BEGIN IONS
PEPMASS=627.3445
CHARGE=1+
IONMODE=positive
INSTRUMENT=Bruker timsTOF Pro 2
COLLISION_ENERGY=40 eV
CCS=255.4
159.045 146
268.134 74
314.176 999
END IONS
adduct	[2M+H]+
formula	C19H23NO3
precursor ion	C38H47N2O6+
fragments	314.176 C19H24NO3+; 268.134 C17H18NO2+; 159.045 C10H7O2+
smiles	C1C(OCC)CC12CCN(C(=O)c1c(C)oc3ccccc13)C2
